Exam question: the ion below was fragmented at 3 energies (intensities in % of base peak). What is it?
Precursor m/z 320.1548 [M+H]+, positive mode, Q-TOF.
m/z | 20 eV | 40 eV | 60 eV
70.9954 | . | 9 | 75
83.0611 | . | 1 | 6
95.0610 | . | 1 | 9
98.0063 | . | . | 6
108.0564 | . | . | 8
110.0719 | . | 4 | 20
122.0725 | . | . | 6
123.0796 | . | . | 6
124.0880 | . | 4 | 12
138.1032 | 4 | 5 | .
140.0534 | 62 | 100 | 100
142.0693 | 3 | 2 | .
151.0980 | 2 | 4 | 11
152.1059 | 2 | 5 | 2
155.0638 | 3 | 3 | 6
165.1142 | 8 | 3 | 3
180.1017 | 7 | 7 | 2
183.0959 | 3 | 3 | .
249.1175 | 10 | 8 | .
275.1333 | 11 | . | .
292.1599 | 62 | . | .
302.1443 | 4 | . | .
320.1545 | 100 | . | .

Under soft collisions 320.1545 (C15H22N5OS+) leads; under hard collisions 140.0534 (C7H10NS+) leads.
Determine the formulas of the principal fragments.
292.1599 C14H22N5S+, 275.1333 C14H19N4S+, 151.0980 C7H11N4+, 140.0534 C7H10NS+, 124.0880 C6H10N3+, 110.0719 C5H8N3+
Molecular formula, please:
C15H21N5OS
Identify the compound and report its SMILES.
CC(C)c1nc(CN2CCN(c3cnn(C)c3)C(=O)C2)cs1
